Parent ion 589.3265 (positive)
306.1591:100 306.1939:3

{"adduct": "[2M+Na]+", "formula": "C17H21N3O", "instrument": "Bruker timsTOF Pro 2", "collision_energy": "40 eV", "ccs": "234.9"}
